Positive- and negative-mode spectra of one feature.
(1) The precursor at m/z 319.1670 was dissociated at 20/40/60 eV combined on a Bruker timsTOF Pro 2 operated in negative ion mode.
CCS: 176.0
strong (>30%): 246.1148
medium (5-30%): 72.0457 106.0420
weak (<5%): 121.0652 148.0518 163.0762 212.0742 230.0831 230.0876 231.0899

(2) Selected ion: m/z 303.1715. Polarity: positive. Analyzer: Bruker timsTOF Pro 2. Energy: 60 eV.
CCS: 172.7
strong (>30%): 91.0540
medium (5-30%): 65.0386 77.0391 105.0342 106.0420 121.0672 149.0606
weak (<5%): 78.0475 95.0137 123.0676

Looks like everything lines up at 320.1743 from 319.1670 as [M-H]-; 320.1748 from 303.1715 as [M+H-H2O]+ neutral.
- MolecularFormula: C17H24N2O4
- Assign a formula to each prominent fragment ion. from the [M-H]- precursor, 246.1148 C14H16NO3-; 106.0420 C7H6O-; 72.0457 C3H6NO-
- Translate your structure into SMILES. C1CCN(C(=O)c2ccc(C)c(OC)c2)CC1(O)CC(=O)NC
